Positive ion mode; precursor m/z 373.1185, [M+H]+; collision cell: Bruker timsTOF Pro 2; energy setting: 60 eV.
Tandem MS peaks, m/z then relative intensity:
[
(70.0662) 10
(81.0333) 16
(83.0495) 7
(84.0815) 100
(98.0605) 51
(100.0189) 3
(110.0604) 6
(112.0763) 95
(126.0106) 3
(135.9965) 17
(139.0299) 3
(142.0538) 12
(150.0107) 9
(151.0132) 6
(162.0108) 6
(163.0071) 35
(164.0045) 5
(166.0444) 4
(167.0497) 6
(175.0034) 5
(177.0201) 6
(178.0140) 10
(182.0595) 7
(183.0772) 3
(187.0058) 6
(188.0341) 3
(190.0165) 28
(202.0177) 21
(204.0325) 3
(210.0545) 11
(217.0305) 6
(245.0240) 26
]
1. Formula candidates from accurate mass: C17H17ClN6O2 (+2.9 ppm), C11H19ClF2N6O4 (-3.3 ppm), C9H18ClF5N6O2 (+3.3 ppm), C20H13FN6O (-6.1 ppm); 128 CHNOPSFCl formulas within 10 ppm
2. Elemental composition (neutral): C17H17ClN6O2
3. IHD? 12
4. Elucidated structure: CN(C(=O)Nc1ccn(-c2ccc(Cl)cc2C#N)n1)C1CC(C(N)=O)C1
